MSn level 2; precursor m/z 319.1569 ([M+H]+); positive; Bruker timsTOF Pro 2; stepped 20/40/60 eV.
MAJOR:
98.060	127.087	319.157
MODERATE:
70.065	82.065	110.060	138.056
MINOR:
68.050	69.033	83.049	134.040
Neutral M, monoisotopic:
318.1492
Candidate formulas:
C9H19FN10S (-0.8 ppm), C16H19FN4O2 (+1.3 ppm), C19H26S2 (+6.4 ppm); 38 CHNOPSFCl formulas within 10 ppm
Elemental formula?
C16H19FN4O2
What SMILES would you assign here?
CN(Cc1cc(C#N)ccc1F)C(=O)CN1CCC(C(N)=O)C1
